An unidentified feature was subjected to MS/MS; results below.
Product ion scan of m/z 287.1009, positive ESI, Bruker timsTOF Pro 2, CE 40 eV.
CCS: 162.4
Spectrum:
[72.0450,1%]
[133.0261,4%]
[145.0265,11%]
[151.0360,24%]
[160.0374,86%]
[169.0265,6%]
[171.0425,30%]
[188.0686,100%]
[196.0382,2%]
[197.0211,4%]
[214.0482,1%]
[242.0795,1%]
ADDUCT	[M+H]+
FRAGMENTS	188.0686 C9H9F3N+, 171.0425 C9H6F3+, 160.0374 C7H5F3N+
FORMULA	C13H13F3N2O2
RDBE	7
GROUPS	amide; lactam; benzene ring; aryl fluoride
SMILES	c1(F)c(F)cc(C2C(C(N)=O)CC(=O)N2CC)cc1F
